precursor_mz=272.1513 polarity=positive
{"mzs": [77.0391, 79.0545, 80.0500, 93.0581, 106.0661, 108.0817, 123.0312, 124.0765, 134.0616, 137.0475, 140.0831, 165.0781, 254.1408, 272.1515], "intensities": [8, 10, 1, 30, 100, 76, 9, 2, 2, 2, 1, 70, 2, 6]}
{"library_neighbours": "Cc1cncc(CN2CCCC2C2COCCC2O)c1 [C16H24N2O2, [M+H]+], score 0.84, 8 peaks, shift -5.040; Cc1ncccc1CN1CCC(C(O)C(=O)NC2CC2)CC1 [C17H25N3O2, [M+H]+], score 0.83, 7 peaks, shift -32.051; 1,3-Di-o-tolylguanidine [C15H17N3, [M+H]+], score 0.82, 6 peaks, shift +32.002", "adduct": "[M+H]+", "candidate_formulas": "C11H18FN5O2 (-1.6 ppm), C14H17N5O (+2.6 ppm), C8H19F2N5O3 (-5.8 ppm), C9H17F4N5 (+7.4 ppm), C11H21N5OS (-9.8 ppm); 14 CHNOPSFCl formulas within 10 ppm", "formula": "C14H17N5O", "precursor_ion": "C14H18N5O+", "groups": "amide; pyridine", "smiles": "CCc1ccnc(C(=O)Nc2nnc3n2CCCC3)c1", "instrument": "Bruker timsTOF Pro 2", "collision_energy": "40 eV", "ccs": "164.3"}
